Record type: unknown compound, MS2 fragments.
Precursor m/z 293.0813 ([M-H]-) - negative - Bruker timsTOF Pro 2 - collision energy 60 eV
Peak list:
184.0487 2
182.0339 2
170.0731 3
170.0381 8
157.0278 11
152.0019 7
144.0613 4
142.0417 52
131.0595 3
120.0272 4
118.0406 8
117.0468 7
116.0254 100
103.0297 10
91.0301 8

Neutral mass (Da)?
294.0884
Annotate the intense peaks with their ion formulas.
152.0019 C6H3ClN3-; 142.0417 C8H4N3-; 131.0595 C8H7N2-; 118.0406 C6H4N3-; 116.0254 C6H2N3-; 103.0297 C6H3N2-; 91.0301 C5H3N2-
Formula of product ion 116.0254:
C6H2N3-
Identify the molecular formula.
C13H15ClN4O2
functional_groups:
lactam; alcohol; aniline nitrogen; nitrile; pyridine; aryl chloride
Identify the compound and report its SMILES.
N#Cc1cnc(NC2CCCN(CCO)C2=O)c(Cl)c1
